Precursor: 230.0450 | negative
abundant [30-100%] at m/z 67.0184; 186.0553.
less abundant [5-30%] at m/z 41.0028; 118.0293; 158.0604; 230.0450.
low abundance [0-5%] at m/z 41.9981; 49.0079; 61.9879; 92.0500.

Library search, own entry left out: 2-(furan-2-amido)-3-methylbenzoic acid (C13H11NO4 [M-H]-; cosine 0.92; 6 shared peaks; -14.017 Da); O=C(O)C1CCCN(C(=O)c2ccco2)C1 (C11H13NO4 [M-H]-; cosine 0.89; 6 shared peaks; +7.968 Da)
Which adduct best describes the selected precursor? [M-H]-
Q: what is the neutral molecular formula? C12H9NO4
Write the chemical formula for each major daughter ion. 186.0553 C11H8NO2-, 158.0604 C10H8NO-, 118.0293 C7H4NO-, 67.0184 C4H3O-, 49.0079 C4H-
Losses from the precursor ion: CO2 (carbon dioxide) to 186.0553
Key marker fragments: 41.9981 = cyanate
Putative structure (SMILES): O=C(Nc1ccccc1C(=O)O)c1ccco1
Give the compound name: 2-(furan-2-amido)benzoic acid
Which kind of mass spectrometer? Orbitrap ID-X
Collision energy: NCE 30%
